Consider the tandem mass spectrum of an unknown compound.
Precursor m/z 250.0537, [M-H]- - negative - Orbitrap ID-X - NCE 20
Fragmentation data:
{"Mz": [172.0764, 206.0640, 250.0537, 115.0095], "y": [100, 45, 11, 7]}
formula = C12H13NO3S
smiles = O=C(O)C1CSC(Cc2ccccc2)C(=O)N1
